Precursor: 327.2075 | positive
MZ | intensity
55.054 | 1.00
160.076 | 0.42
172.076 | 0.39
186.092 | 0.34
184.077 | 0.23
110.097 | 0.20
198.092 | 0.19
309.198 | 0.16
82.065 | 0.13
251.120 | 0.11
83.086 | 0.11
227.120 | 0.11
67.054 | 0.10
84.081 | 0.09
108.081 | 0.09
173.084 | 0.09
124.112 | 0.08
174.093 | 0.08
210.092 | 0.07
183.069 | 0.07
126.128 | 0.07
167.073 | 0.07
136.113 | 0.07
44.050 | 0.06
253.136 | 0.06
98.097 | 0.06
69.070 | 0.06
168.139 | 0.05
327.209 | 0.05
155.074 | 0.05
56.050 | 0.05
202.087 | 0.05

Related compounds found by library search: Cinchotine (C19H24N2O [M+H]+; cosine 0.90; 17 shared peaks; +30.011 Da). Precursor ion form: [M+H]+. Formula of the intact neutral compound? C20H26N2O2. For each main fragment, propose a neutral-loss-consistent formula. 172.076 C11H10NO+, 160.076 C10H10NO+, 55.054 C4H7+. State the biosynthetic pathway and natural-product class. Alkaloids > Tryptophan alkaloids. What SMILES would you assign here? CCC1CN2CCC1CC2C(O)c1ccnc2ccc(OC)cc12. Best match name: Hydroquinine. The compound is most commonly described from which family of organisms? Rubiaceae. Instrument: Orbitrap ID-X. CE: NCE 60%.
